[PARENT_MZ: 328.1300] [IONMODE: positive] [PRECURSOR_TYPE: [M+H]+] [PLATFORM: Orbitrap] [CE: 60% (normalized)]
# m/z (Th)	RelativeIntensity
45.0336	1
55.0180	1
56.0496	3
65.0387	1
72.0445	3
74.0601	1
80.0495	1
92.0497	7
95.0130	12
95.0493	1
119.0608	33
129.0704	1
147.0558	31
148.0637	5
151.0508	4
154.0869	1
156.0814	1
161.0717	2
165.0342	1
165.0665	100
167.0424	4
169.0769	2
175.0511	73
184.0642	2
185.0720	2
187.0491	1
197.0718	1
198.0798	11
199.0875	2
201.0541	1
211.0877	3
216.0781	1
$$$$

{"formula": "C17H17N3O4", "name": "6-[2-(furan-2-yl)morpholine-4-carbonyl]-1-methyl-2,3-dihydro-1H-1,3-benzodiazol-2-one", "smiles": "Cn1c(=O)[nH]c2ccc(C(=O)N3CCOC(c4ccco4)C3)cc21"}
